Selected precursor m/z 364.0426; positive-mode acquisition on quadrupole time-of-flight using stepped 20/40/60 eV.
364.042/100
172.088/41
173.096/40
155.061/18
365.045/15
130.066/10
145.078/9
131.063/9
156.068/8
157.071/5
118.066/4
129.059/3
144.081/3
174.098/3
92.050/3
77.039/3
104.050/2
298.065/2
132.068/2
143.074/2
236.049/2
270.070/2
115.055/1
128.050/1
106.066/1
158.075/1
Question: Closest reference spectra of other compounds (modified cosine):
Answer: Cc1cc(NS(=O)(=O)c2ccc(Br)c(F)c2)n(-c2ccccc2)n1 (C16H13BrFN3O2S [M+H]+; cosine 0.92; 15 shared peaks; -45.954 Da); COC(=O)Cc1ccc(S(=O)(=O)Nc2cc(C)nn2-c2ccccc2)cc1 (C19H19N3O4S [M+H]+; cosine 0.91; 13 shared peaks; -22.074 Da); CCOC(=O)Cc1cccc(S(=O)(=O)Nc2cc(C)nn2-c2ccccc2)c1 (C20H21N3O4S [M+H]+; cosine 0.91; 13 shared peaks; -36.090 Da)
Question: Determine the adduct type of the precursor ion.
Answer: [M+H]+
Question: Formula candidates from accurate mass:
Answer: C15H13N3O4S2 (+1.6 ppm), C10H20Cl2N3O3PS (+3.6 ppm), C19H9NO7 (-7.1 ppm), C12H15Cl2N5O2S (+8.2 ppm), C18H7ClFN5O (+8.3 ppm); 139 CHNOPSFCl formulas within 10 ppm
Question: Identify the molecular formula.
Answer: C15H13N3O4S2
Question: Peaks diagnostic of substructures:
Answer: 77.039 = phenyl
Question: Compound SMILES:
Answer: O=S(=O)(Nc1cc(C)n(-c2ccccc2)n1)c1ccc(C(=O)O)s1
